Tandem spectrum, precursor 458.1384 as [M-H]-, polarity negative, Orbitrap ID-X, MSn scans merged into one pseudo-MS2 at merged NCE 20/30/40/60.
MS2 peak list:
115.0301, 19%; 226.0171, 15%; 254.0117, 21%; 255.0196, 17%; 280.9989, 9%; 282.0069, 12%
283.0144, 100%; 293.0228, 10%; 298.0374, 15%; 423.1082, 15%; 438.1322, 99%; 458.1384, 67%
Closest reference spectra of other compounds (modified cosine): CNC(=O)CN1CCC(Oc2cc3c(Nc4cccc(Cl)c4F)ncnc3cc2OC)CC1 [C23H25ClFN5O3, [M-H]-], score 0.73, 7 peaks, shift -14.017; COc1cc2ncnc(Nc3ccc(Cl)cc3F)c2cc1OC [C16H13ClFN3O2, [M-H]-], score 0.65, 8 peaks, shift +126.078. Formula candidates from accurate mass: C24H22N5O3P (-0.8 ppm), C22H22FN3O7 (+3.3 ppm), C15H30N3O9PS (+3.6 ppm), C22H23ClFN5O3 (-3.6 ppm); 128 CHNOPSFCl formulas within 5 ppm. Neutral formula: C22H23ClFN5O3. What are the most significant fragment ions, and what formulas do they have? 438.1322 C22H21ClN5O3-, 423.1082 C21H18ClN5O3-, 293.0228 C15H6ClN4O-, 282.0069 C14H5ClN3O2-. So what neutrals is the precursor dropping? FH (hydrogen fluoride) to 438.1322. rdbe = 13. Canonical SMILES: COc1cc2ncnc(Nc3cccc(Cl)c3F)c2cc1OC(=O)N1CCN(C)CC1C.
